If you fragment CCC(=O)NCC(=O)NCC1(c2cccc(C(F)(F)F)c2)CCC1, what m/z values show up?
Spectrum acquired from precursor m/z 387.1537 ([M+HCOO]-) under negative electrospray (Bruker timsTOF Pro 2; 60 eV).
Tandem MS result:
DOMINANT: [171.0422 [C9H6F3-]; 199.0741 [C11H10F3-]]
INTERMEDIATE: [139.0561; 145.0268 [C7H4F3-]; 159.0613 [C11H8F-]; 179.0677 [C11H9F2-]; 200.0712]
MINOR: [140.0509; 180.0638; 257.0914 [C12H12F3N2O-]]
Collision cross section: 186.6
